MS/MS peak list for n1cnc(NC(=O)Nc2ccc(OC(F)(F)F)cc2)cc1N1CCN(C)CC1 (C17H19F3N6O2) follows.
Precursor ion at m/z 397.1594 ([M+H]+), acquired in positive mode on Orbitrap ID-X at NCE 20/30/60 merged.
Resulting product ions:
    110.0711 (rel. 37)
    137.0820 (rel. 86) [C6H9N4+]
    163.0613 (rel. 38) [C7H7N4O+]
    163.0976 (rel. 7) [C8H11N4+]
    194.1399 (rel. 32) [C9H16N5+]
    220.1194 (rel. 67) [C10H14N5O+]
    340.1011 (rel. 6) [C14H13F3N5O2+]
    397.1586 (rel. 100) [C17H20F3N6O2+]
